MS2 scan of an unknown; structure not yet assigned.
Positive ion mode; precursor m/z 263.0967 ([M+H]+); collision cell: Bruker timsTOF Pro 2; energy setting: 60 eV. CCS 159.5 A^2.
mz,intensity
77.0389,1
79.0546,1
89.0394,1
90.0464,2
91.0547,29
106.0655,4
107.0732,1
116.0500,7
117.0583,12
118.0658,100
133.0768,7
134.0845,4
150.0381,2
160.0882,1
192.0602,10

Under [M+H]+, neutral M equals 263.0967 - 1.0073 = 262.0894 Da.
A 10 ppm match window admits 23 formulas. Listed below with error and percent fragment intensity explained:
C9H15FN4O2S -2.1 ppm, 96%
C12H14N4OS +2.3 ppm, 100%
C7H9F3N8 -3.1 ppm, 100%
C9H12F2N4O3 +6.4 ppm, 96%
C14H12F2N2O -9.0 ppm, 99%
Candidates C12H14N4OS and C7H9F3N8 explain the spectrum equally; C12H14N4OS is correct (+2.3 ppm, RDBE 8).
Peak-by-peak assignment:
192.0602 C9H10N3S+, loss of C3H5NO
91.0547 C7H7+, loss of C5H8N4OS
Fragment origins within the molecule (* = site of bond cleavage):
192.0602 *Sc1nnc(-c2ccc(C)cc2)[nH]1
91.0547 *c1ccc(C)cc1
Which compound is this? 3-{[5-(4-methylphenyl)-4H-1,2,4-triazol-3-yl]sulfanyl}propanamide, C12H14N4OS, SMILES Cc1ccc(-c2nnc(SCCC(N)=O)[nH]2)cc1.
